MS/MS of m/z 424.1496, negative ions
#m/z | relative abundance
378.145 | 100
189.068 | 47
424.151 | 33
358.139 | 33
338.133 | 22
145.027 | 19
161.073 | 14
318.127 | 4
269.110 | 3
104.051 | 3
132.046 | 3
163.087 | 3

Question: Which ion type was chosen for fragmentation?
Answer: [M+HCOO]-
Question: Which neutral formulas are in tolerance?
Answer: C21H24ClF2NO (-0.1 ppm), C10H23F2N5O8 (-0.2 ppm), C19H20F3N3O2 (+1.7 ppm); 94 CHNOPSFCl formulas within 10 ppm
Question: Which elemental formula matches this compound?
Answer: C19H20F3N3O2
Question: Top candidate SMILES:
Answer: CNC(=O)c1cccc(CNC(=O)NC(C)c2ccc(C(F)(F)F)cc2)c1
Question: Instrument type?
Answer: Bruker timsTOF Pro 2
Question: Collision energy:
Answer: stepped 20/40/60 eV
Question: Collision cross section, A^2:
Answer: 197.8
